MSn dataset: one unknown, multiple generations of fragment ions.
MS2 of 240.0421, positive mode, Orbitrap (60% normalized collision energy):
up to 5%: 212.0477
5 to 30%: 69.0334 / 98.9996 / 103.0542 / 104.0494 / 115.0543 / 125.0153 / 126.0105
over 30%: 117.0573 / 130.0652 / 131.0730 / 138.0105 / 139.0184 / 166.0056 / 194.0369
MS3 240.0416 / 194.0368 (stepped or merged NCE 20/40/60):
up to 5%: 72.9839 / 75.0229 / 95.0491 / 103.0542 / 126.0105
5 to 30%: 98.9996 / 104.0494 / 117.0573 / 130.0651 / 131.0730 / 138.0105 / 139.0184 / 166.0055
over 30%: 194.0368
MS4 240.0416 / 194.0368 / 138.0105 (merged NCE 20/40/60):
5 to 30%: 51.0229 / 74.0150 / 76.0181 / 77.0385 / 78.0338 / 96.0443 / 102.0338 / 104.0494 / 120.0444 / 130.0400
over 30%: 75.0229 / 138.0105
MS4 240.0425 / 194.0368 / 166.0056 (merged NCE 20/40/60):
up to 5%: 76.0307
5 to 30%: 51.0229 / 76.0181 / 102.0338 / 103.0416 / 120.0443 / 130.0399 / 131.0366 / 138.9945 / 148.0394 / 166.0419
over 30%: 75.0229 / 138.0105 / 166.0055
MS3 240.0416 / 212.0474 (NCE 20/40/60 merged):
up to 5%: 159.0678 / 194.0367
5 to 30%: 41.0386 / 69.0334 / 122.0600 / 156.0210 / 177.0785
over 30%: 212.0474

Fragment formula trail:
C11H11ClNO3+, minus CH2O2 gives C10H9ClNO+, minus C3H4O gives C7H5ClN+
C11H11ClNO3+, minus CH2O2 gives C10H9ClNO+, minus C2H4 gives C8H5ClNO+
C11H11ClNO3+, minus CO gives C10H11ClNO2+
1. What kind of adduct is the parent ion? [M+H]+
2. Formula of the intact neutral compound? C11H10ClNO3
3. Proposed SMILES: O=C1CCCN1c1ccc(Cl)c(C(=O)O)c1
4. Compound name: 2-CHLORO-5-(2-OXOPYRROLIDIN-1-YL)BENZOIC ACID
